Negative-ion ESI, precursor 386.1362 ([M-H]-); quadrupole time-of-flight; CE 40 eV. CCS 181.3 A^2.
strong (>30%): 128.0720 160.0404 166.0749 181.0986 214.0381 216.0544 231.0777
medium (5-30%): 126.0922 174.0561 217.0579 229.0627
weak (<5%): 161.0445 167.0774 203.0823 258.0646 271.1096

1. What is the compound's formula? C19H21N3O6
2. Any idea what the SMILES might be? CN(CC(=O)N1CCCC(C(=O)O)C1)C(=O)c1ccc2c(c1)C(=O)N(C)C2=O
